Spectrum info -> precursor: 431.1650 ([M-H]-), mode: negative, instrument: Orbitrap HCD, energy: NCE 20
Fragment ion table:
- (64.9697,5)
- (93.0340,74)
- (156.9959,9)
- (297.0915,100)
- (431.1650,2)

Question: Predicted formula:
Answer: C22H28N2O5S
Question: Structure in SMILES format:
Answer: COc1ccc(CCS(=O)(=O)NCC2CCN(C(=O)Oc3ccccc3)CC2)cc1
